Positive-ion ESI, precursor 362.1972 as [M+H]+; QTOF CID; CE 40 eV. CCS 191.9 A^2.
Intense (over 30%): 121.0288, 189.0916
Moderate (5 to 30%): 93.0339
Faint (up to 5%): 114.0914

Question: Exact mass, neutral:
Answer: 361.1889
Question: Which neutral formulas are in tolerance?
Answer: C20H27NO5 (+2.8 ppm), C10H26ClF2N9O (-4.9 ppm), C13H24FN7O4 (+7.0 ppm), C10H29Cl2N9O (+7.5 ppm); 40 CHNOPSFCl formulas within 10 ppm
Question: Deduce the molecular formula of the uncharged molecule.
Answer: C20H27NO5
Question: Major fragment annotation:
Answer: 189.0916 C12H13O2+; 121.0288 C7H5O2+; 93.0339 C6H5O+
Question: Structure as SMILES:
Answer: O=C(O)CCN(C(=O)c1cccc(OC2CCCC2)c1)C1CCOCC1
